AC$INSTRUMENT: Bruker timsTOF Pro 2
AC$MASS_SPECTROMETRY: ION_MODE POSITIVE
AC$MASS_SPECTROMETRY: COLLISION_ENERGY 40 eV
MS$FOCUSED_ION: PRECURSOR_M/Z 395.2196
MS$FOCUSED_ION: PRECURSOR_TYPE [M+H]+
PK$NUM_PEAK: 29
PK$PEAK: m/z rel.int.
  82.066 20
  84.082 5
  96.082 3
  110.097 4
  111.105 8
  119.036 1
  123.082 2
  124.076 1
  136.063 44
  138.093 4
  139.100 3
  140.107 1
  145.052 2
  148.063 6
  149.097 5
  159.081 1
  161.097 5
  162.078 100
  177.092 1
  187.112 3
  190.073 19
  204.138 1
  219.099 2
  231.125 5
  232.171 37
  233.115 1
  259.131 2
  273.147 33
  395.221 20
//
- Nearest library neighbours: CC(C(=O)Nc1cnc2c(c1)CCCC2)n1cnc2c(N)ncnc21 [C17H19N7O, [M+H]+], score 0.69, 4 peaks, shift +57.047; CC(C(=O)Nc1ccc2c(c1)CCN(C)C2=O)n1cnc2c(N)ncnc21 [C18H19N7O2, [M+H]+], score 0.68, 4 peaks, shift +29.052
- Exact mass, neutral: 394.2117
- What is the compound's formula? C21H26N6O2
- Fragment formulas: 273.147 C13H17N6O+; 232.171 C15H22NO+; 190.073 C8H8N5O+; 162.078 C7H8N5+; 148.063 C6H6N5+; 136.063 C5H6N5+; 111.105 C7H13N+; 82.066 C5H8N+
- What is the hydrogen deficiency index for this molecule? 12
- Resolved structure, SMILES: Cc1ccc(C)c(OC2CCN(C(=O)C(C)n3cnc4c(N)ncnc43)CC2)c1
